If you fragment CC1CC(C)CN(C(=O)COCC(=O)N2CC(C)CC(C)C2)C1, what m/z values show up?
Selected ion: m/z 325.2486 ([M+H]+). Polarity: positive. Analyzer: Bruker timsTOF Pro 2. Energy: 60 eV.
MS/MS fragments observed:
70.0657   14
83.0861   22
84.0807   2
95.0859   4
97.1018   2
112.1127   85
126.1283   100
154.1230   2
184.1333   5
Collision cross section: 185.6
